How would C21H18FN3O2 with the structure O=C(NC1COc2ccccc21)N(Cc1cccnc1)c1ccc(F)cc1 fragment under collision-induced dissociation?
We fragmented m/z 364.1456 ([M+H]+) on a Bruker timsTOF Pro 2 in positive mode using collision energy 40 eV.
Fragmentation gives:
(91.0544, 27) C7H7+,(92.0495, 55) C6H6N+,(93.0574, 100) C6H7N+,(109.0769, 2),(110.0601, 4),(111.0481, 6) C6H6FN+,(119.0496, 36) C8H7O+,(124.0564, 3) C7H7FN+,(135.0557, 2) C7H7N2O+,(150.0356, 5) C8H5FNO+,(201.0833, 7) C12H10FN2+,(203.0985, 29) C12H12FN2+,(229.0778, 27) C13H10FN2O+,(246.1043, 25) C13H13FN3O+,(364.1453, 4) C21H19FN3O2+
CCS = 187.9
